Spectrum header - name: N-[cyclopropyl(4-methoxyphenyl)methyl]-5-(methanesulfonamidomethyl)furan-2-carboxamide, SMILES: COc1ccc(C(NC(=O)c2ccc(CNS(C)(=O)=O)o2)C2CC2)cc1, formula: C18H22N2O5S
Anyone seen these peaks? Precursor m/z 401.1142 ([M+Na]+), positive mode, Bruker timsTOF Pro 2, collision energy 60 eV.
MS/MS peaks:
mz,intensity
91.0546,30
103.0548,13
105.0715,9
107.0475,13
107.0495,10
107.0516,27
115.0542,8
116.0611,9
119.0488,32
121.0650,53
128.0588,9
128.0626,19
129.0695,11
130.0813,13
131.0451,14
131.0485,9
146.0733,100
159.0815,9
161.0969,10
161.1063,11
CCS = 200.0
